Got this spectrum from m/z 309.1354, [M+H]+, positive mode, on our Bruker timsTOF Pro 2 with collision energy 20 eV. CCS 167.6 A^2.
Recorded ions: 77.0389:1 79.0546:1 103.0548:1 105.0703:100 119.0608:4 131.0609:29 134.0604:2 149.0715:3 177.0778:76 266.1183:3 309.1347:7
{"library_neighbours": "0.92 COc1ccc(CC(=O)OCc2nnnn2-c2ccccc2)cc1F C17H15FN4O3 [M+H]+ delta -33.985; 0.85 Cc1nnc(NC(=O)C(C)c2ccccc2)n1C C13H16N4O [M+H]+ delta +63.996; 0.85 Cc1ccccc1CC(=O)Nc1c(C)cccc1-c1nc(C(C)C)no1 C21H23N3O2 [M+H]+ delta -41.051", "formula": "C17H16N4O2", "precursor_ion": "C17H17N4O2+", "fragments": "177.0778 C8H9N4O+; 105.0703 C8H9+", "smiles": "CC(C(=O)OCc1nnnn1-c1ccccc1)c1ccccc1"}
